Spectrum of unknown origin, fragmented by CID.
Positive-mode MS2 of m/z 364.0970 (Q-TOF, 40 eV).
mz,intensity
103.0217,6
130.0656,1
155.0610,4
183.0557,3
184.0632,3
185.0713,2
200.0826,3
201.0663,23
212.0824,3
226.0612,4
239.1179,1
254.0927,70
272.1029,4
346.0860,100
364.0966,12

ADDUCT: [M+H]+
NEUTRAL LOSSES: H2O (water) to 346.0860
FORMULA: C16H17N3O5S
SMILES: O=C(O)c1ccn(-c2cccc(CNC(=O)C3CCS(=O)(=O)C3)c2)n1
NAME: 1-(3-{[(1,1-dioxo-1lambda6-thiolan-3-yl)formamido]methyl}phenyl)-1H-pyrazole-3-carboxylic acid
